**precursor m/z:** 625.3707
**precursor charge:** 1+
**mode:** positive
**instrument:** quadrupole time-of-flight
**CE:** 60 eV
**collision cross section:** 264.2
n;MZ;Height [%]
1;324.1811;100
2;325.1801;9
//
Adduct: [2M+Na]+
Formula: C16H23N5O
Rdbe: 8
